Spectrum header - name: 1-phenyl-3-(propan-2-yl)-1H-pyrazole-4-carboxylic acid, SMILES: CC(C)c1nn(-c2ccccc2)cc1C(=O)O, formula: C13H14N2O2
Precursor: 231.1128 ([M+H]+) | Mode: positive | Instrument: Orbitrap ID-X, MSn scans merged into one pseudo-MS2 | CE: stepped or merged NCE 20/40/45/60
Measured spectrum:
51.0229 0.056, 89.0385 0.085, 91.0541 0.132, 95.0491 0.154, 116.0494 0.102
118.0650 0.287, 144.0443 0.077, 145.0759 0.594 (C9H9N2+), 171.0552 0.491 (C10H7N2O+), 171.0916 0.058 (C11H11N2+)
189.0658 0.281 (C10H9N2O2+), 231.1126 1.000 (C13H15N2O2+)
